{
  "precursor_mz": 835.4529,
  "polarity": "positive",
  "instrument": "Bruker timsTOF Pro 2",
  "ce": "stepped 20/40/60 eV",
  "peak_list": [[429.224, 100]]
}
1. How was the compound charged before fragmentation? [2M+Na]+
2. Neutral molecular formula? C19H30N6O4
